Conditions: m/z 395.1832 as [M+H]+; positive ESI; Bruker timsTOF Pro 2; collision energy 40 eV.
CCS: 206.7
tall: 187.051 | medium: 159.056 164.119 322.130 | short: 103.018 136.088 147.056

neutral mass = 394.1753
precursor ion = C20H23N6O3+
fragments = 187.051 C10H7N2O2+, 164.119 C9H14N3+, 159.056 C9H7N2O+
formula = C20H22N6O3
rdbe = 13
groups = amide; benzene ring; pyrazole
smiles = C1Cc2c(cnn2C)C(C(=O)N(C)C)N1C(=O)c1ccc(-c2nc(C)no2)cc1
